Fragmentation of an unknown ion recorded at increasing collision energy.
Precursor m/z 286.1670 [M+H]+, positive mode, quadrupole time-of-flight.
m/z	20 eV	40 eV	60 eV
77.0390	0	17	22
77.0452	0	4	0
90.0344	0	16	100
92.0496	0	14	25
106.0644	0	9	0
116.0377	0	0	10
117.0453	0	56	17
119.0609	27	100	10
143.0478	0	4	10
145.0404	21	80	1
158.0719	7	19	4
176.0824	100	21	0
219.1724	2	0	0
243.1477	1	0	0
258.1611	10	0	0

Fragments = 92.0496 C6H6N+, 77.0390 C6H5+
Formula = C15H19N5O
Smiles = CN(C(=O)c1cccc(-n2cnnn2)c1)C1CCCCC1
